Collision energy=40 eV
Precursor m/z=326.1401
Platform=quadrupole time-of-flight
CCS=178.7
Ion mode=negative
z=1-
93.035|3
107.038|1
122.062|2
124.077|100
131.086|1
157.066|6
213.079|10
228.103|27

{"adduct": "[M-H]-", "neutral_mass": "327.1471", "candidate_formulas": "C19H21NO4 (+1.0 ppm), C12H27ClN3O3P (-1.5 ppm), C10H20F3N7S (+6.3 ppm); 40 CHNOPSFCl formulas within 10 ppm", "formula": "C19H21NO4", "fragments": "228.103 C14H14NO2-, 157.066 C11H9O-, 124.077 C7H10NO-", "smiles": "Cc1oc(CN(C)C(=O)Cc2ccc3c(c2)CCC3)cc1C(=O)O"}
